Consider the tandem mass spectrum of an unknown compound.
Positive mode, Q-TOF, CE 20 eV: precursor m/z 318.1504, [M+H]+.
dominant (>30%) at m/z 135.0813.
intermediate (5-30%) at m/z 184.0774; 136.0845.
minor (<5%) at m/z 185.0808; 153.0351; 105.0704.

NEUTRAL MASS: 317.1427
PRECURSOR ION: C18H21FNO3+
FRAGMENTS: 184.0774 C9H11FNO2+
FORMULA: C18H20FNO3
GROUPS: amide; methoxy; benzene ring; aryl fluoride
NAME: 3-fluoro-4-methoxy-N-[1-(2-methoxyphenyl)ethyl]-N-methylbenzamide
SMILES: COc1ccc(C(=O)N(C)C(C)c2ccccc2OC)cc1F
